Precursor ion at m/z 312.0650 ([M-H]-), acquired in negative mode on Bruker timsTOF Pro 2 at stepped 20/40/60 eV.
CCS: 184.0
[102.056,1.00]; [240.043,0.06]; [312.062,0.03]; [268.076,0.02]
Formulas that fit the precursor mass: C14H16ClNO5 (+1.8 ppm), C11H7F4N7 (+7.6 ppm), C18H16ClNS (+9.8 ppm); 60 CHNOPSFCl formulas within 10 ppm. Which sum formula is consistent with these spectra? C14H16ClNO5. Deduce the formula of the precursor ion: C14H15ClNO5-. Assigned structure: CCN(CC(=O)O)C(=O)Cc1cc(Cl)c2c(c1)OCCO2. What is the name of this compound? 2-[2-(8-chloro-2,3-dihydro-1,4-benzodioxin-6-yl)-N-ethylacetamido]acetic acid.
